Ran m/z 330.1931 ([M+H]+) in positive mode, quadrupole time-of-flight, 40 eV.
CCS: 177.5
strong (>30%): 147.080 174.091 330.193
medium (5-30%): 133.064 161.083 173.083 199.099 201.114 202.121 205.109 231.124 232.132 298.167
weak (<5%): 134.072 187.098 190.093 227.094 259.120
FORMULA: C17H23N5O2
GROUPS: amide; methoxy; aniline nitrogen; pyridine; pyrrolidine; pyrazole
NAME: (2S,4S)-4-methoxy-1-{1-methyl-1H-pyrazolo[3,4-b]pyridin-4-yl}-2-(pyrrolidine-1-carbonyl)pyrrolidine
SMILES: COC1CC(C(=O)N2CCCC2)N(c2ccnc3c2cnn3C)C1
